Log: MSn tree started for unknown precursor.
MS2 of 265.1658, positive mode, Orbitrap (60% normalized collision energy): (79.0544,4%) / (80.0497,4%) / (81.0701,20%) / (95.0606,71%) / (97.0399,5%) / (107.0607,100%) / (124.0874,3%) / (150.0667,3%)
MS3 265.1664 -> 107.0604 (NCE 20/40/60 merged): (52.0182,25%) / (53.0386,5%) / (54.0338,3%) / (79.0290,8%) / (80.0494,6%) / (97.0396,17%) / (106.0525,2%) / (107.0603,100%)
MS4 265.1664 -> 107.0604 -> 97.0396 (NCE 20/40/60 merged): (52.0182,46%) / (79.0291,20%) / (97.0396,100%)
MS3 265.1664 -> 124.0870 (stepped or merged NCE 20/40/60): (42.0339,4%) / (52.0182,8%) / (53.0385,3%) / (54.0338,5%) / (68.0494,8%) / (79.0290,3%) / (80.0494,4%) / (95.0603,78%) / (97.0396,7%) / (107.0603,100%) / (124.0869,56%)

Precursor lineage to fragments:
C13H21N4O2+ -(C7H14N2O2)-> C6H7N2+
C13H21N4O2+ -(C7H11NO2)-> C6H10N3+
Question: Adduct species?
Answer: [M+H]+
Question: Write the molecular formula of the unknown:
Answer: C13H20N4O2
Question: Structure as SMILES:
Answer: O=C(NCCc1cnccn1)NC1CCC(O)CC1
